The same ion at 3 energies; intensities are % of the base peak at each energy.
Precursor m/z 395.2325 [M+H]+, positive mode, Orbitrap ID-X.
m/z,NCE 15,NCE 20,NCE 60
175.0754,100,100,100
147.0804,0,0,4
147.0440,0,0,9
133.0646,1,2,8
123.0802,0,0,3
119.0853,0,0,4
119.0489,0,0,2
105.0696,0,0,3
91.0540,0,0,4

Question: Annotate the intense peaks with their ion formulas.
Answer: 175.0754 C11H11O2+
Question: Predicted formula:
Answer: C24H30N2O3
Question: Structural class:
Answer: Organoheterocyclic compounds > Benzopyrans > 1-benzopyrans
Question: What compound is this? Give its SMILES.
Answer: c1(C)cc(C)cc(C(=O)N(NC(=O)c2ccc3c(c2C)CCCO3)C(C)(C)C)c1
Question: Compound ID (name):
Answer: chromafenozide
